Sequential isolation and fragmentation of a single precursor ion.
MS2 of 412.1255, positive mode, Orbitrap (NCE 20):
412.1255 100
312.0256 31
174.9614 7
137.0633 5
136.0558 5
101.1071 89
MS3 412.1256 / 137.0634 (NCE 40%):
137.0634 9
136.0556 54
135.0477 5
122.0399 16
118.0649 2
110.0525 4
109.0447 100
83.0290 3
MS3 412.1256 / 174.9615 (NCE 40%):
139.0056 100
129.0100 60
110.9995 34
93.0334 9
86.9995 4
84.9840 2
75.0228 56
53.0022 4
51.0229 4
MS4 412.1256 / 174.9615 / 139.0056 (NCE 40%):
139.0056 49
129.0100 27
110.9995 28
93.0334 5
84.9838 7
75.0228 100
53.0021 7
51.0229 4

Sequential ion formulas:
C19H24ClFN3O2S+, minus C13H20FN3 gives C6H4ClO2S+
Adduct: [M+H]+
Formula: C19H23ClFN3O2S
Smiles: CN1CCN(C(CNS(=O)(=O)c2ccc(Cl)cc2)c2ccc(F)cc2)CC1
